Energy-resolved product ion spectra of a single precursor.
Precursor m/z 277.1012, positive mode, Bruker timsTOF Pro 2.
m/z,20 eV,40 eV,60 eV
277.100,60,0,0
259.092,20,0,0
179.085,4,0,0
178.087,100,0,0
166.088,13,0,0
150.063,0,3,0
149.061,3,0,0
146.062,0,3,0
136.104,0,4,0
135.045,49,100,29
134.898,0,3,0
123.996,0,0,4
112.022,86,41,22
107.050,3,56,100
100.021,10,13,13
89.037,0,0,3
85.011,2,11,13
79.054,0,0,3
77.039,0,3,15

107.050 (C7H7O+) becomes the base peak at high energy, while 178.087 (C10H12NO2+) holds that role at low energy.
Question: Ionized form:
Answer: [M+H]+
Question: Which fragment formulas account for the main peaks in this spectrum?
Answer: 259.092 C14H15N2OS+, 178.087 C10H12NO2+, 166.088 C9H12NO2+, 135.045 C8H7O2+, 112.022 C5H6NS+, 107.050 C7H7O+, 100.021 C4H6NS+, 77.039 C6H5+
Question: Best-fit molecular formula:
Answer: C14H16N2O2S
Question: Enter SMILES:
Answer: Cc1ncsc1CN(C)Cc1ccc(C(=O)O)cc1
